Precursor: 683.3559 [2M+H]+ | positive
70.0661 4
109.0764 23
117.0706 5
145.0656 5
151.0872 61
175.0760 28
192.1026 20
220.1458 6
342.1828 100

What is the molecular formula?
C19H23N3O3
Unsaturation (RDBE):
10
Elucidated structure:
Cc1n[nH]c(C)c1CCC(=O)N1CCCC1c1ccc2c(c1)OCO2
Instrument:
Bruker timsTOF Pro 2
Which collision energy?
60 eV
Collision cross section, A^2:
243.3
